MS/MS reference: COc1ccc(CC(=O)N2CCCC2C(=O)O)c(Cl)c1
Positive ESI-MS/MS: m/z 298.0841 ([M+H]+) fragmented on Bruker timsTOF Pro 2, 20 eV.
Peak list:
[70.0665:10]
[116.0714:100]
[155.0265:81]
[252.0788:18]
[298.0849:39]
